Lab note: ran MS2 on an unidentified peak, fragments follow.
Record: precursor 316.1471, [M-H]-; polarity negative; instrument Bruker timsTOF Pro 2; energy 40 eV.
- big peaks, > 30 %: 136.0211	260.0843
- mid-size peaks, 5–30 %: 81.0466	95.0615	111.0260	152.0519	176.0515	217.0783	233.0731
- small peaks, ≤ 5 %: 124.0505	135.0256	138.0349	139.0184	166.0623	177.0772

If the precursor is [M-H]-, then M = 316.1471 + 1.0073 = 317.1544 Da.
Got 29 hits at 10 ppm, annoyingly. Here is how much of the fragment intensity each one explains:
C17H20FN3O2 +1.3 ppm, 100%
C20H19N3O +4.9 ppm, 99%
C10H17F2N9O +6.2 ppm, 99%
C13H16FN9 +9.8 ppm, 100%
C17H20FN3O2 or C13H16FN9? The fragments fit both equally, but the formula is C17H20FN3O2 (+1.3 ppm, RDBE 9).
Fragment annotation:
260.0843 C13H11FN3O2-, loss of C4H8
176.0515 C10H7FNO-, loss of C7H12N2O
152.0519 C8H7FNO-, loss of C9H12N2O
136.0211 C7H3FNO-, loss of C10H16N2O
111.0260 C6H4FO-, loss of C11H15N3O
95.0615 C5H7N2-, loss of C12H12FNO2
In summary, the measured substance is Cc1cc(C(=O)NC2CC(C)(C)Oc3cc(F)ccc32)n(C)n1, of composition C17H20FN3O2.
